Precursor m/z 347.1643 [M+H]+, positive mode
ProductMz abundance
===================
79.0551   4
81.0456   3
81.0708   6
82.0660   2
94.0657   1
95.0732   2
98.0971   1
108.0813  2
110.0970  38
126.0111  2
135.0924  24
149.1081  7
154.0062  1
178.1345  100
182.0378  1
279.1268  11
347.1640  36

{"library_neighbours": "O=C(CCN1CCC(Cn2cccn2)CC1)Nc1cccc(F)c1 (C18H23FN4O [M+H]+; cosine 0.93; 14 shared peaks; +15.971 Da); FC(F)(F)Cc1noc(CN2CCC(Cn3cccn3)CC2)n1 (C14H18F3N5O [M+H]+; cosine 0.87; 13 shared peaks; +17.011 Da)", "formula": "C18H23ClN4O", "smiles": "N(C(=O)CCN1CCC(Cn2cccn2)CC1)c1ccccc1Cl", "instrument": "Bruker timsTOF Pro 2", "collision_energy": "stepped 20/40/60 eV", "ccs": "187.1"}
